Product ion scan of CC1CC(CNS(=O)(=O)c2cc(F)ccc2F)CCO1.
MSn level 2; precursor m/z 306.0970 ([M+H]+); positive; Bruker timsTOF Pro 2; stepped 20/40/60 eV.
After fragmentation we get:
BIG PEAKS (> 30 %): 95.086 [C7H11+] 113.021 [C6H3F2+] 176.982 [C6H3F2O2S+] 206.009 [C7H6F2NO2S+]
MID-SIZE PEAKS (5–30 %): 113.097 [C7H13O+] 141.027 288.087 [C13H16F2NO2S+] 306.097 [C13H18F2NO3S+]
Collision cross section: 159.8
